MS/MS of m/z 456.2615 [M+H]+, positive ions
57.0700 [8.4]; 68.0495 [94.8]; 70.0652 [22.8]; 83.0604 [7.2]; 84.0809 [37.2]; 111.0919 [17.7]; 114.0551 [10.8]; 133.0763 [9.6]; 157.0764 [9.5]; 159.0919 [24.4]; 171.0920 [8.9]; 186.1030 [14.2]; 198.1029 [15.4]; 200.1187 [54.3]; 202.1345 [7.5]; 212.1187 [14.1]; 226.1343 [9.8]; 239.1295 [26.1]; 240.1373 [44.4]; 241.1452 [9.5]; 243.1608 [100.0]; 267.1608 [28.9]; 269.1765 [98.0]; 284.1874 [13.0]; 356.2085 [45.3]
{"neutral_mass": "455.2533", "formula": "C24H33N5O4", "fragments": "269.1765 C16H21N4+, 243.1608 C14H19N4+, 68.0495 C4H6N+", "diagnostic_ions": "70.0652 = pyrrolinium (proline/pyrrolidine immonium)", "smiles": "Cc1cc(N2CCN(C3CC(C(=O)O)N(C(=O)OC(C)(C)C)C3)CC2)n(-c2ccccc2)n1", "instrument": "Orbitrap ID-X", "collision_energy": "NCE 60%"}
